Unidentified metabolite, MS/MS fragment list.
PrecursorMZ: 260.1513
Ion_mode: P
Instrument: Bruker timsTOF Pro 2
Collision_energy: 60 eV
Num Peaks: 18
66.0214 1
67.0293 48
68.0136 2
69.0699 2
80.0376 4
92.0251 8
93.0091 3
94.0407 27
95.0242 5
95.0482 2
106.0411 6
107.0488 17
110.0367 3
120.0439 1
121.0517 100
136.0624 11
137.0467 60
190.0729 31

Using [M+H]+, the arithmetic 260.1513 - 1.0073 gives 259.1440 Da for M.
Exam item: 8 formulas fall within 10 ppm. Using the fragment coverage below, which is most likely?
C10H18FN5O2 -1.7 ppm, 34%
C13H17N5O +2.8 ppm, 100%
C11H22N3O2P -3.6 ppm, 85%
C12H22ClN3O -4.3 ppm, 67%
C12H21NO5 +7.9 ppm, 72%
Since C13H17N5O explains more fragment intensity than any rival, it was chosen (+2.8 ppm, RDBE 8).
The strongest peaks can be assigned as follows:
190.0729 C8H8N5O+, loss of C5H10
136.0624 C5H6N5+, loss of C8H12O
121.0517 C5H5N4+, loss of C8H13NO
95.0242 C4H3N2O+, loss of C9H15N3
94.0407 C4H4N3+, loss of C9H14N2O
92.0251 C4H2N3+, loss of C9H16N2O
67.0293 C3H3N2+, loss of C10H15N3O
Q: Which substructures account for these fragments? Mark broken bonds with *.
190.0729 *C(C)c1nc(-c2cc(N)ncn2)no1
95.0242 *c1noc(C(*)C)n1
94.0407 *c1cc(N)ncn1
92.0251 *c1cc(N)ncn1
It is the C13H17N5O compound drawn as CC(c1nc(-c2cc(N)ncn2)no1)C1CCCC1.
